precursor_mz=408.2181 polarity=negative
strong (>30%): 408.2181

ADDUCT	[M+Cl]-
CANDIDATE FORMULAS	C11H33FN9O2P (+2.2 ppm), C20H31N5O2 (+2.5 ppm), C20H39NOS2 (+3.7 ppm), C15H32ClN9 (+4.8 ppm); 11 CHNOPSFCl formulas within 5 ppm
FORMULA	C20H31N5O2
INSTRUMENT	Orbitrap ID-X
COLLISION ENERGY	merged NCE 15/20/60
